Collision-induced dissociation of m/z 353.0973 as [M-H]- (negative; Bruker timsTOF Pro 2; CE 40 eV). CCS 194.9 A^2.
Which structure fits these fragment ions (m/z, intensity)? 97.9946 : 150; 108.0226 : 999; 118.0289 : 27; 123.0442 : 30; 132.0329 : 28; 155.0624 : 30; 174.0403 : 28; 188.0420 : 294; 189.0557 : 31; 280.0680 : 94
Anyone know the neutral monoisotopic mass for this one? 354.1038
Which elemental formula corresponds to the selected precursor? C19H17N2O3S-
Give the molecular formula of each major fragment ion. 108.0226 C6H4O2-, 97.9946 C3H2N2S-
Fragment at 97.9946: C3H2N2S-
Empirical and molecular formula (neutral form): C19H18N2O3S
Compound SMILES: COc1ccc(OCC(=O)Nc2ncc(Cc3ccccc3)s2)cc1
